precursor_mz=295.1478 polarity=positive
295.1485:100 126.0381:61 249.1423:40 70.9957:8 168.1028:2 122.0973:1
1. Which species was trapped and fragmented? [M+H]+
2. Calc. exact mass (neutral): 294.1402
3. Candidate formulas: C15H22N2O2S (+1.1 ppm), C13H24FO4P (+3.1 ppm), C20H19FO (-5.0 ppm), C14H27ClO2S (-5.1 ppm), C11H22N2O7 (-7.4 ppm); 25 CHNOPSFCl formulas within 10 ppm
4. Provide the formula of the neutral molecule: C15H22N2O2S
5. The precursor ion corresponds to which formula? C15H23N2O2S+
6. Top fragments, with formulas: 249.1423 C14H21N2S+; 126.0381 C6H8NS+
7. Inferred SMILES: CCc1nc(CN2C(C(=O)O)CC3CCCCC32)cs1
8. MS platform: Bruker timsTOF Pro 2
9. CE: 20/40/60 eV combined
10. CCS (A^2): 165.4
